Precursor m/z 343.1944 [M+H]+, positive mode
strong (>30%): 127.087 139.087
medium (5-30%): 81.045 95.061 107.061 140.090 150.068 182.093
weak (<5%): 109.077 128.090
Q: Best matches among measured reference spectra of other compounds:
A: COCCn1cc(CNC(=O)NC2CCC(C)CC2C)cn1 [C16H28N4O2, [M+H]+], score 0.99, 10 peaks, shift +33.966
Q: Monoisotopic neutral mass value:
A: 342.1867
Q: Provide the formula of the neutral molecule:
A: C16H24F2N4O2
Q: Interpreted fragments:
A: 182.093 C8H12N3O2+; 127.087 C6H11N2O+
Q: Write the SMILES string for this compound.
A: COCCn1cc(CNC(=O)NC2CCC3(CC2)CC3(F)F)cn1
Q: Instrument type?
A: Bruker timsTOF Pro 2
Q: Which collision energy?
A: 40 eV
Q: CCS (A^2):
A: 191.8
